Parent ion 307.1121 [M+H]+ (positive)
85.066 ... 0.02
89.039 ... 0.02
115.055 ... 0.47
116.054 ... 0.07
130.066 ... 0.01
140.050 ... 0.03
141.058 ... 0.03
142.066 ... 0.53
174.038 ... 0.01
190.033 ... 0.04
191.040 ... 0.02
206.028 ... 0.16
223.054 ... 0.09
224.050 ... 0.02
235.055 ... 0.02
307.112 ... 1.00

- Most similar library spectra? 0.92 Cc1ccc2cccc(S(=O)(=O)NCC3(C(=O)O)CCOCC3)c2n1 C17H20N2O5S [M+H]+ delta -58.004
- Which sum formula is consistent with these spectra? C15H18N2O3S
- Which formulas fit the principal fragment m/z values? 223.054 C10H11N2O2S+, 206.028 C10H8NO2S+, 190.033 C10H8NOS+, 142.066 C10H8N+
- what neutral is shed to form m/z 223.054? C5H8O
- Top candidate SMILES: Cc1cnc2c(S(=O)(=O)NCC3CCCO3)cccc2c1
- Instrument: Bruker timsTOF Pro 2
- Collision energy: 20/40/60 eV combined
- Collision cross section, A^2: 165.0
